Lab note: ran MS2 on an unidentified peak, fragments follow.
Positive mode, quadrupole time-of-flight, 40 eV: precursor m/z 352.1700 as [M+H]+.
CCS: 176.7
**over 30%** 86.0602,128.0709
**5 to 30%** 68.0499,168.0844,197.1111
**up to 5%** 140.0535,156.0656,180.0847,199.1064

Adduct [M+H]+ -> M = 352.1700 - 1.0073 = 351.1627 Da
My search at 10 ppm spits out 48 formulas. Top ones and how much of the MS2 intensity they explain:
C12H20F3N7O2 -1.0 ppm, 100%
C10H25N9OS2 +1.1 ppm, 100%
C17H25N3O3S +3.0 ppm, 100%
C14H21N7O4 -7.9 ppm, 100%
Tie-break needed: C17H25N3O3S = C14H21N7O4 on fragment coverage. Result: C17H25N3O3S (+3.0 ppm, RDBE 7).
Interpretation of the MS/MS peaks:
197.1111 C10H17N2S+, loss of C7H9NO3
168.0844 C9H14NS+, loss of C8H12N2O3
128.0709 C6H10NO2+, loss of C11H16N2OS
86.0602 C4H8NO+, loss of C13H18N2O2S
68.0499 C4H6N+, loss of C13H20N2O3S
For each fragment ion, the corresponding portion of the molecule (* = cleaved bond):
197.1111 *N1CCCC(c2nc(CC)cs2)C1
128.0709 *C1CC(O)CN1C(C)=O
86.0602 *C1CC(O)CN1*
Conclusion: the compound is c1sc(C2CCCN(C(=O)C3CC(O)CN3C(C)=O)C2)nc1CC, formula C17H25N3O3S.
